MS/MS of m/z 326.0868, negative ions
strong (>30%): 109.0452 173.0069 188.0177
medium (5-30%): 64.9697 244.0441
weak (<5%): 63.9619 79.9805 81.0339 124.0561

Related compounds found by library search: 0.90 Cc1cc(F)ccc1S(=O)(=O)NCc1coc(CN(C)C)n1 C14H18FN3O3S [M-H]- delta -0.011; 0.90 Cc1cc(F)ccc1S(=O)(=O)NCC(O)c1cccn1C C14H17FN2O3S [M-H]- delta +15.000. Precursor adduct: [M-H]-. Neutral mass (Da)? 327.0941. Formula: C15H18FNO4S. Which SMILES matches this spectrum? Cc1cc(F)ccc1S(=O)(=O)NCC(C)(O)Cc1ccco1. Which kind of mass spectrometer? Orbitrap ID-X. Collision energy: NCE 60.
